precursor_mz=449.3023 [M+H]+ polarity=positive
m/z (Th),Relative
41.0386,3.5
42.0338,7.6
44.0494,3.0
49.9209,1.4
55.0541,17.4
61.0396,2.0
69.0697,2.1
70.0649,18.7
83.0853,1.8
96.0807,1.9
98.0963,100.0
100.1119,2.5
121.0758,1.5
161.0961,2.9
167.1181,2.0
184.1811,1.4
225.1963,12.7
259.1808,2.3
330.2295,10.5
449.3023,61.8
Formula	C26H36N6O
Fragments	98.0963 C6H12N+; 70.0649 C4H8N+; 55.0541 C4H7+
Name	1-{4-[4-(1-METHYLPIPERIDIN-4-YL)PIPERAZINE-1-CARBONYL]PYRIDIN-2-YL}-3-PHENYLPIPERAZINE
Smiles	CN1CCC(N2CCN(C(=O)c3ccnc(N4CCNC(c5ccccc5)C4)c3)CC2)CC1
Instrument	Orbitrap ID-X, MSn scans merged into one pseudo-MS2
Collision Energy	merged NCE 20/40/45/60
